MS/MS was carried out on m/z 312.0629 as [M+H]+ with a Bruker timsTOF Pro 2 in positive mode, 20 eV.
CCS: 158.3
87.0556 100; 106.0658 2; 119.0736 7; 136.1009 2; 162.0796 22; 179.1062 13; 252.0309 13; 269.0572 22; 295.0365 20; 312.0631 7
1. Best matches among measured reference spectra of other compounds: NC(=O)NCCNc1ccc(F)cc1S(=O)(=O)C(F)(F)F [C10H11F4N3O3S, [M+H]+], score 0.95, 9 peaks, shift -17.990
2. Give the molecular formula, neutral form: C10H12F3N3O3S
3. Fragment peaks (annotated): 295.0365 C10H10F3N2O3S+, 269.0572 C9H12F3N2O2S+, 252.0309 C9H9F3NO2S+, 179.1062 C9H13N3O+, 87.0556 C3H7N2O+
4. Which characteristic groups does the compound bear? sulfone, aniline nitrogen, urea, benzene ring, trifluoromethyl
5. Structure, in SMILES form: NC(=O)NCCNc1ccccc1S(=O)(=O)C(F)(F)F
6. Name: {2-[(2-trifluoromethanesulfonylphenyl)amino]ethyl}urea
